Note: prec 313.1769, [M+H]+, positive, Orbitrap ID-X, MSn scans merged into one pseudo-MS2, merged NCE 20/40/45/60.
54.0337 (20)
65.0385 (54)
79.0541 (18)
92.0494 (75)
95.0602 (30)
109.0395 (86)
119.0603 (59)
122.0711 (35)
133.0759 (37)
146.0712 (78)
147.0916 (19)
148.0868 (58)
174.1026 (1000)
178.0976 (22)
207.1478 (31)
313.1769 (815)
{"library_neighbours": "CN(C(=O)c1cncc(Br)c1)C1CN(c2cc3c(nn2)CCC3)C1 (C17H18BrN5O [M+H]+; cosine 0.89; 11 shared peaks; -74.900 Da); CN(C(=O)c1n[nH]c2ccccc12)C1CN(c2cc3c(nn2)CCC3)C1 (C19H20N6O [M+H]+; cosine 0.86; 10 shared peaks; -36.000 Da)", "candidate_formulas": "C12H25FN2O6 (-0.1 ppm), C16H20N6O (-0.8 ppm), C13H26F2N2O2S (+4.2 ppm); 15 CHNOPSFCl formulas within 5 ppm", "formula": "C16H20N6O", "smiles": "CN(C(=O)c1ccnn1C)C1CN(c2cc3c(nn2)CCC3)C1"}
